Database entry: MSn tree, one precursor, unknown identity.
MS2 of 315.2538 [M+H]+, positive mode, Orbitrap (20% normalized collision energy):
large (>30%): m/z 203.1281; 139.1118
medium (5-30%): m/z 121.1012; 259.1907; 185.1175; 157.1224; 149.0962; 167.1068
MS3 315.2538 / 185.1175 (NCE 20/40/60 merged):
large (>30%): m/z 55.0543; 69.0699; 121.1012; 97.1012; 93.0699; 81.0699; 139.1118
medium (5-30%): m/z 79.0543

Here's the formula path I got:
C18H35O4+, minus C8H18O gives C10H17O3+
FORMULA: C18H34O4
NAME: Dibutyl sebacate
SMILES: C(CC)COC(=O)CCCCCCCCC(=O)OCCCC
